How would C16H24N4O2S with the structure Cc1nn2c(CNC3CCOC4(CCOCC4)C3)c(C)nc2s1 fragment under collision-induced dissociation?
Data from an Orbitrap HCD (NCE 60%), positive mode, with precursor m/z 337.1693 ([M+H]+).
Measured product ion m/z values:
Dominant (over 30%): [83.990	166.043]
Intermediate (5 to 30%): [71.990	125.017]
Minor (up to 5%): [56.979	59.990	66.034	84.044	98.006]
